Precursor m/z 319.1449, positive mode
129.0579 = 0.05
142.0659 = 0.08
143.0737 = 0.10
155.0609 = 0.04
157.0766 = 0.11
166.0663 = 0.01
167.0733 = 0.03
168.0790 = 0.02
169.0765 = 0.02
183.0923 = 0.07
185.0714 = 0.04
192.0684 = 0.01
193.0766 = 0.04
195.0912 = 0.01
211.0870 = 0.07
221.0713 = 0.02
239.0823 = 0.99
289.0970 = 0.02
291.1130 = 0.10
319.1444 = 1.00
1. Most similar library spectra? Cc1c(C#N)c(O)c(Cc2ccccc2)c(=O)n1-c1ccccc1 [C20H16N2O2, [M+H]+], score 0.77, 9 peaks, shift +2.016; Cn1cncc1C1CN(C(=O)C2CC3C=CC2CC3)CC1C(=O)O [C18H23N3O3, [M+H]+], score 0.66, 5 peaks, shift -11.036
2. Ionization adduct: [M+H]+
3. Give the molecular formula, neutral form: C20H18N2O2
4. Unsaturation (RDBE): 13
5. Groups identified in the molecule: imide; benzene ring; pyridine
6. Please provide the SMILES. O=C1C2C3C=CC(CC3)C2C(=O)N1Cc1ccc2ncccc2c1
7. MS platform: Bruker timsTOF Pro 2
8. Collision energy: stepped 20/40/60 eV
9. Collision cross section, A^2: 178.1
